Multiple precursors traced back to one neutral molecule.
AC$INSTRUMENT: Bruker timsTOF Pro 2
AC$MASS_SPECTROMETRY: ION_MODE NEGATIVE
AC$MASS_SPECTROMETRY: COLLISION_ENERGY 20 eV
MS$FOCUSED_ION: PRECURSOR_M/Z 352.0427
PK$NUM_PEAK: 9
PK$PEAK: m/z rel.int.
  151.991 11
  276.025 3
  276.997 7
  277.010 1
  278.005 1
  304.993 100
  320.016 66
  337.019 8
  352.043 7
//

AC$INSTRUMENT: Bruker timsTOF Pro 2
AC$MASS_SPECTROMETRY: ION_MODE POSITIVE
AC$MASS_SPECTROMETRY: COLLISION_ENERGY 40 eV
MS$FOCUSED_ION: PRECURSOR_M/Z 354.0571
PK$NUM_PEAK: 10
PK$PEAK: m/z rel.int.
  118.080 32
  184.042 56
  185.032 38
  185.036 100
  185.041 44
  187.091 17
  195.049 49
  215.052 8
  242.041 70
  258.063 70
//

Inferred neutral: 353.0500 from 352.0427 as [M-H]-, 353.0498 from 354.0571 as [M+H]+
Formula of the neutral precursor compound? C16H16ClNO4S
Key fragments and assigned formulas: from the [M+H]+ precursor, 258.063 C14H12NO2S+
Which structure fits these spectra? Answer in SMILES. s1ccc(CC(=O)NC(C(=O)OC)c2ccc(OC)c(Cl)c2)c1
